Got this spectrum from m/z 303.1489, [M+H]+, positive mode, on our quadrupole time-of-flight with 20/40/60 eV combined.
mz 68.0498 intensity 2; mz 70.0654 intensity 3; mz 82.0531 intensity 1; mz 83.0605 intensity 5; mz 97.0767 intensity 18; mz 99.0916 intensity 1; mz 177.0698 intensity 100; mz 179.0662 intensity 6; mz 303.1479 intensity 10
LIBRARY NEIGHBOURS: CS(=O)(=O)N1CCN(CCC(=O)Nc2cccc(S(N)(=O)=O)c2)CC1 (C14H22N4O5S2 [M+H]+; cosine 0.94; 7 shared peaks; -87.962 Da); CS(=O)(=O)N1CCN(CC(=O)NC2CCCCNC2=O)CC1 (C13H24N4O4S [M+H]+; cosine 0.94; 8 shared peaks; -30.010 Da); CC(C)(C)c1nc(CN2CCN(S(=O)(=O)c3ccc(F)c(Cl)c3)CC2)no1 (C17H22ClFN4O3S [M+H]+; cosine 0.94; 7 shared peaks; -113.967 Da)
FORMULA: C12H22N4O3S
PRECURSOR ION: C12H23N4O3S+
SMILES: CC(C)(C)c1nc(CN2CCN(S(C)(=O)=O)CC2)no1
